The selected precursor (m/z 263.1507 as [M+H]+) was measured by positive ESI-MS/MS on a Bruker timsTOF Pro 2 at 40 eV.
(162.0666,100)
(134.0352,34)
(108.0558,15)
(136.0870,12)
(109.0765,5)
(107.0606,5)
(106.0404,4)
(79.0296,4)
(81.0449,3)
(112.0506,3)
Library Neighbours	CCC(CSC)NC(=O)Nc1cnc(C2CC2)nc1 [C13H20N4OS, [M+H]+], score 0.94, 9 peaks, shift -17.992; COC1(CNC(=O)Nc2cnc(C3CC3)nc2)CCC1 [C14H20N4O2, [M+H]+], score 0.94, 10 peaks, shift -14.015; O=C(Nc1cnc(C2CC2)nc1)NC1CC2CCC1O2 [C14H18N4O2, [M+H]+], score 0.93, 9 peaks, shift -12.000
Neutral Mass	262.1430
Formula	C13H18N4O2
Smiles	C1CC1c1ncc(NC(=O)NCC2(CO)CC2)cn1
